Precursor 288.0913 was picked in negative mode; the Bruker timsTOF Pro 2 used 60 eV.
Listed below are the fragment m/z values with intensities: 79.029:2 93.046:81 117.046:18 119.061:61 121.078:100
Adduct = [M-H]-
Formula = C15H16ClN3O
Groups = amide; benzene ring; pyrazole; aryl chloride
Smiles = O=C(Nc1ccc(C)c(Cl)c1)c1[nH]nc2c1CCCC2
Name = N-(3-chloro-4-methylphenyl)-4,5,6,7-tetrahydro-2H-indazole-3-carboxamide
